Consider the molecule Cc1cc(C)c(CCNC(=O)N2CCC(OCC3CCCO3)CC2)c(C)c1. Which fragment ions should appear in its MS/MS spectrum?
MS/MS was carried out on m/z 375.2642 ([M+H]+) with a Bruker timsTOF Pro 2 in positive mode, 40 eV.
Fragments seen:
84.082 100
85.066 12
110.061 27
112.076 7
145.102 4
147.118 59
186.149 5
CCS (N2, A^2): 189.1
